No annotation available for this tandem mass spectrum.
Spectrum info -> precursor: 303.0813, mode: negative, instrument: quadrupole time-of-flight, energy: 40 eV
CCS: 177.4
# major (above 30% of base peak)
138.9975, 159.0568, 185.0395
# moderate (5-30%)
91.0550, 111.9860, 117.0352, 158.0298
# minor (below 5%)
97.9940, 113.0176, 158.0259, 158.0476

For [M-H]- the neutral molecule weighs 303.0813 + 1.0073 = 304.0886.
Mass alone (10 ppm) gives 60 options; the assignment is C15H16N2O3S, error +1.4 ppm, RDBE 9.
Candidate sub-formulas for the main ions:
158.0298 C6H8NO2S-, loss of C9H7NO
138.9975 C5H3N2OS-, loss of C10H12O2
117.0352 C8H5O-, loss of C7H10N2O2S
111.9860 C4H2NOS-, loss of C11H13NO2
97.9940 C3H2N2S-, loss of C12H13O3
91.0550 C7H7-, loss of C8H8N2O3S
Cleaved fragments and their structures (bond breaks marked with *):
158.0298 *COC(=O)Cc1csc(*)n1
117.0352 *C(=O)Cc1ccccc1
97.9940 *Nc1nc(*)cs1
91.0550 *Cc1ccccc1
We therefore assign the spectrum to CCOC(=O)Cc1csc(NC(=O)Cc2ccccc2)n1, a compound of formula C15H16N2O3S.
